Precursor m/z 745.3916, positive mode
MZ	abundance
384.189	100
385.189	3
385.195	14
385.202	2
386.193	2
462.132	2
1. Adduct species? [2M+Na]+
2. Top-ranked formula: C19H27N3O4
3. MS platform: Bruker timsTOF Pro 2
4. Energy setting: stepped 20/40/60 eV
